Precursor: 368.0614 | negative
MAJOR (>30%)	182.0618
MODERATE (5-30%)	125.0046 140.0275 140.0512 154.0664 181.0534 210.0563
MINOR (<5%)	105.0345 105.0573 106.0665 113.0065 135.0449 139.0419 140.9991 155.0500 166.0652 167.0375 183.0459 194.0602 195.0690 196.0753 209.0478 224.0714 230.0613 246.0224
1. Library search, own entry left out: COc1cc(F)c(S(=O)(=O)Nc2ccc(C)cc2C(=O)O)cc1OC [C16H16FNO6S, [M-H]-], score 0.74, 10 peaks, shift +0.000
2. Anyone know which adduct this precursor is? [M-H]-
3. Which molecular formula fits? C16H16FNO6S
4. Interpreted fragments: 140.0275 C7H5FO2-
5. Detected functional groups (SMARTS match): carboxylic acid; methoxy; aniline nitrogen; sulfonamide; benzene ring; aryl fluoride
6. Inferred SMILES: COc1cc(F)c(S(=O)(=O)Nc2c(C)cccc2C(=O)O)cc1OC
7. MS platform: Bruker timsTOF Pro 2
8. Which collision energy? 60 eV
9. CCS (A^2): 170.8
